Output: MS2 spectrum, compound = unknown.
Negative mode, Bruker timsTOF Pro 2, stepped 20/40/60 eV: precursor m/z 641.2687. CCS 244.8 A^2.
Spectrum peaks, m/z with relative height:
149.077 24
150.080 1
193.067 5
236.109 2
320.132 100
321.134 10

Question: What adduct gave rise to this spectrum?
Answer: [2M-H]-
Question: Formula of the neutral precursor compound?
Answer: C17H20FNO4
Question: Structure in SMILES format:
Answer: O=C(O)CC1CN(C(=O)C2(c3cccc(F)c3)CCC2)CCO1
